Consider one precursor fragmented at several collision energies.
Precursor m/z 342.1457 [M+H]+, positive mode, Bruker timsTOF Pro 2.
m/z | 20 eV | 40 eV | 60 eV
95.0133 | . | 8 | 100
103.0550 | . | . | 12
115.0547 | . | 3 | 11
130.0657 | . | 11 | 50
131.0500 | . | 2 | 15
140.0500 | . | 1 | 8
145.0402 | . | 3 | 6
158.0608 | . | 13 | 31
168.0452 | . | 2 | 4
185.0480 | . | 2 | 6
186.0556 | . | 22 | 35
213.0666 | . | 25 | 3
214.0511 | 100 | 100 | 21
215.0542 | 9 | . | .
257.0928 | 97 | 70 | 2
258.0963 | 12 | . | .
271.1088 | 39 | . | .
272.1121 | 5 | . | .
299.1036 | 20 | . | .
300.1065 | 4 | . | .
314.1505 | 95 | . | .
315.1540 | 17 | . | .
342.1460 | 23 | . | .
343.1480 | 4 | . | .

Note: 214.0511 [C12H8NO3+] is the top peak at low CE, replaced by 95.0133 [C5H3O2+] once the energy is high.
{"fragments": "314.1505 C17H20N3O3+, 299.1036 C16H15N2O4+, 271.1088 C15H15N2O3+, 257.0928 C14H13N2O3+, 214.0511 C12H8NO3+, 213.0666 C12H9N2O2+, 186.0556 C11H8NO2+, 158.0608 C10H8NO+", "formula": "C18H19N3O4", "smiles": "CC1(C)C(=O)NCCN1C(=O)c1cccc(NC(=O)c2ccco2)c1"}
